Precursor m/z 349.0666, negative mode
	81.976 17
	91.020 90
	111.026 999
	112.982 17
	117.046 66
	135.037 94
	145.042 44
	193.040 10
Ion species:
[M-H]-
Candidate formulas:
C16H15FN2O4S (+0.6 ppm), C13H13F3N2O6 (+3.7 ppm), C14H15ClN6OS (+6.3 ppm); 126 CHNOPSFCl formulas within 10 ppm
So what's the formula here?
C16H15FN2O4S
The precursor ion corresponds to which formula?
C16H14FN2O4S-
Can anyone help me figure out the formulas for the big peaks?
111.026 C6H4FO-
Groups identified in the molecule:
ester; amide; benzene ring; thiazole; aryl fluoride
Enter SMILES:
O(CC(=O)Nc1nc(C)c(C(=O)OCC=C)s1)c1ccccc1F
Instrument:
Bruker timsTOF Pro 2
Energy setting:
60 eV
Collision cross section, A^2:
185.6
